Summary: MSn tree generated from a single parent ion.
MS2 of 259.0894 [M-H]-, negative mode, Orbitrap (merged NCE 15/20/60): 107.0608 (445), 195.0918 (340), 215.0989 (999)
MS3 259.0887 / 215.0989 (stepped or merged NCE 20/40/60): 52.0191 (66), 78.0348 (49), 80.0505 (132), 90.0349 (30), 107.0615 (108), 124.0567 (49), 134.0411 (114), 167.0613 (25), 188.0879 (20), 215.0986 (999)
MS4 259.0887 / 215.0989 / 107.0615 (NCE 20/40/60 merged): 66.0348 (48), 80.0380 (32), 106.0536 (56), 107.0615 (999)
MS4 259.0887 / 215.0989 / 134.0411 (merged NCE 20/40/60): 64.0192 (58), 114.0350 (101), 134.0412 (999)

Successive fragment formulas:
C14H12FN2O2-, minus CO2 gives C13H12FN2-, minus C7H5F gives C6H7N2-
Q: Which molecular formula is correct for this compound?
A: C14H13FN2O2
Q: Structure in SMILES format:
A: Cc1cc(F)c(C(=O)O)cc1-n1cnc(C2CC2)c1
